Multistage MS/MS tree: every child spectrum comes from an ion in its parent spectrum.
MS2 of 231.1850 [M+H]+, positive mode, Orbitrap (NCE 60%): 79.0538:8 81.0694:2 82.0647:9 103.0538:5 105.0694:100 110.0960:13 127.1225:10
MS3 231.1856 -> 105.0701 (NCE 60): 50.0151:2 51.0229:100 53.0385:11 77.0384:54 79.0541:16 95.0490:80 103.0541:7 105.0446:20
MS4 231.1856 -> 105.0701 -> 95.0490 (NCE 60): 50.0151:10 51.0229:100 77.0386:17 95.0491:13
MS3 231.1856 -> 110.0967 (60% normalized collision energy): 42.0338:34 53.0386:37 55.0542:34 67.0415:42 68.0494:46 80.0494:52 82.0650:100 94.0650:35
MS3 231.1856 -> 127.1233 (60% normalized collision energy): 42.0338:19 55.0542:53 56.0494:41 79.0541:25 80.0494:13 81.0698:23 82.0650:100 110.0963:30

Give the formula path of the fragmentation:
C15H23N2+ -(C7H14N2)-> C8H9+
C15H23N2+ -(C8H11N)-> C7H12N+
C15H23N2+ -(C8H8)-> C7H15N2+
{"formula": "C15H22N2", "smiles": "CC(NC1CN2CCC1CC2)c1ccccc1"}
